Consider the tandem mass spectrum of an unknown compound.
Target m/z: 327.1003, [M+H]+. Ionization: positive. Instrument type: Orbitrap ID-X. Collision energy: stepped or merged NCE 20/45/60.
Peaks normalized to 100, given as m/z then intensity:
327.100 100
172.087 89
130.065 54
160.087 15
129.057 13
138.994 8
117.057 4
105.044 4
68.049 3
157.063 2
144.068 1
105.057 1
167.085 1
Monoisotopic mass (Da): 326.0934
Fragment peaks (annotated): 172.087 C10H10N3+; 160.087 C9H10N3+; 138.994 C7H4ClO+; 117.057 C8H7N+
Elemental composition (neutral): C17H15ClN4O
What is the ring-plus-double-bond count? 12
Proposed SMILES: Cn1nc(-c2ccccn2)cc1CNC(=O)c1cccc(Cl)c1
